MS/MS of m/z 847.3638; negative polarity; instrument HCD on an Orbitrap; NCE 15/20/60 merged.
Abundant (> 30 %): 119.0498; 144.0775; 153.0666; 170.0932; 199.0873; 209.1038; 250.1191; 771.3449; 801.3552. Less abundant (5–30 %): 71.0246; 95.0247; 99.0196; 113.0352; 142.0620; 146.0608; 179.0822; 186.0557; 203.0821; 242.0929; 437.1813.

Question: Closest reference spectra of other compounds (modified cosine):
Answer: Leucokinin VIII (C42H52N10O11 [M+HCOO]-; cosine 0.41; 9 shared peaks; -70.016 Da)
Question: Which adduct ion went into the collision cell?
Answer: [M+HCOO]-
Question: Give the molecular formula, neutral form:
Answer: C40H50N8O10
Question: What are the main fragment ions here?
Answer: 801.3552 C40H49N8O10-, 771.3449 C39H47N8O9-, 199.0873 C12H11N2O-, 170.0932 C7H12N3O2-, 144.0775 C5H10N3O2-
Question: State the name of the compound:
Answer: Dermorphin
Question: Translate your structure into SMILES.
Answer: CC(NC(=O)C(N)Cc1ccc(O)cc1)C(=O)NC(Cc1ccccc1)C(=O)NCC(=O)NC(Cc1ccc(O)cc1)C(=O)N1CCCC1C(=O)NC(CO)C(N)=O
Question: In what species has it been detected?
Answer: Agalychnis callidryas
